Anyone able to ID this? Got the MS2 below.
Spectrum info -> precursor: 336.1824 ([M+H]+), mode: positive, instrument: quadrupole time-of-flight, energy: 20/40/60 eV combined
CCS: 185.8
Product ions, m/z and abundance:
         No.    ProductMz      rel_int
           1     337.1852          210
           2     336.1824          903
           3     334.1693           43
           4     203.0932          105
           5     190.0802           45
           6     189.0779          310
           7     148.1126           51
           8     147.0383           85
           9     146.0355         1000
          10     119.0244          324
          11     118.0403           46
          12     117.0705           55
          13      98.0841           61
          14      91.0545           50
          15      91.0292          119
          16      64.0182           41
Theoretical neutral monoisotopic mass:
335.1746
Assign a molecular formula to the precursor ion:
C19H22N5O+
Identify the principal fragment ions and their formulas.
203.0932 C10H11N4O+, 189.0779 C9H9N4O+, 146.0355 C7H4N3O+
Deduce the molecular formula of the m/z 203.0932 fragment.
C10H11N4O+
How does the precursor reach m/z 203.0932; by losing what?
C9H11N
Can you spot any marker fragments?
91.0545 = benzyl/tropylium
Based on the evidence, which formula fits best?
C19H21N5O
Anyone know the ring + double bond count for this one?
12
Functional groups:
amide; tertiary amine; benzene ring; pyridine; piperazine
Annotated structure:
CN1CCN(C(=O)c2ccc3nncn3c2)C(Cc2ccccc2)C1
